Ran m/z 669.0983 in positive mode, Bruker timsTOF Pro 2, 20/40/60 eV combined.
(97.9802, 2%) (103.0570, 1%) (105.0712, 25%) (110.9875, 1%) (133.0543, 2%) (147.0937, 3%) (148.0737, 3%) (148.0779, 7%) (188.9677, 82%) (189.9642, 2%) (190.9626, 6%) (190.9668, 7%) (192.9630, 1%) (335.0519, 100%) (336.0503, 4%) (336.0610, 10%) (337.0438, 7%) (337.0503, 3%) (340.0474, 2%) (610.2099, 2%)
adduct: [2M+H]+
neutral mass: 334.0446
formula: C15H14N2O3S2
fragments: 335.0519 C15H15N2O3S2+; 105.0712 C8H9+
smiles: Cc1cccc(Cc2noc(-c3csc(S(C)(=O)=O)c3)n2)c1
name: 5-(5-methanesulfonylthiophen-3-yl)-3-[(3-methylphenyl)methyl]-1,2,4-oxadiazole
